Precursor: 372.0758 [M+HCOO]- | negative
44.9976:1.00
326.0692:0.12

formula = C17H14ClN3O2
fragments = 326.0692 C17H13ClN3O2-
smiles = n1oc(-c2ccc(Cl)cc2)cc1CC(=O)NCc1ccccn1
instrument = Orbitrap ID-X
collision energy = NCE 15%
